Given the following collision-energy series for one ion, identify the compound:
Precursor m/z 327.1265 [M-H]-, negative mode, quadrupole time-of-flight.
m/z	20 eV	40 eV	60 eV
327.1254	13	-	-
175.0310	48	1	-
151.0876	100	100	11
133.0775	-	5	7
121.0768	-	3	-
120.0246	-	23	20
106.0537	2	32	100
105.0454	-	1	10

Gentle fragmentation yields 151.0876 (C8H11N2O-) as the main ion, while stronger fragmentation makes 106.0537 (C6H6N2-) the main ion.
Fragments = 175.0310 C9H4FN2O-, 151.0876 C8H11N2O-, 120.0246 C7H3FN-, 106.0537 C6H6N2-, 105.0454 C6H5N2-
Formula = C17H17FN4O2
Smiles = N#Cc1ccc(CNC(=O)C2CCCOC2c2cn[nH]c2)cc1F
